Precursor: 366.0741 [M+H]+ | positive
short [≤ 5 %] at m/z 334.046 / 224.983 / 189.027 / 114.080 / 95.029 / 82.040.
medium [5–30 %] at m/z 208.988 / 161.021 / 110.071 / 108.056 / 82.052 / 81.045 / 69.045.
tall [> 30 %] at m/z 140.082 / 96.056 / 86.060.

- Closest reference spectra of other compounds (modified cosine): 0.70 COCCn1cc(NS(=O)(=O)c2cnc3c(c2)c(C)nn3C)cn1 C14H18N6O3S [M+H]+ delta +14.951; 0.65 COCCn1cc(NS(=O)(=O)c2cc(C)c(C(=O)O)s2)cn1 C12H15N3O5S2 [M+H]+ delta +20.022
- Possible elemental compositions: C13H14F3N3O4S (+3.0 ppm), C12H16ClF4NO5 (+4.1 ppm), C20H16NO2PS (+7.9 ppm), C10H16ClF4N5OS (-8.8 ppm); 134 CHNOPSFCl formulas within 10 ppm
- Write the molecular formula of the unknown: C13H14F3N3O4S
- Fragment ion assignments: 208.988 C7H4F3O2S+; 140.082 C6H10N3O+; 110.071 C5H8N3+; 108.056 C5H6N3+; 96.056 C4H6N3+; 82.052 C4H6N2+; 81.045 C4H5N2+; 69.045 C3H5N2+
- Canonical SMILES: COCCn1cc(NS(=O)(=O)c2ccc(OC(F)(F)F)cc2)cn1
- Instrument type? Bruker timsTOF Pro 2
- CE: 40 eV
- Collision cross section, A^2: 182.2
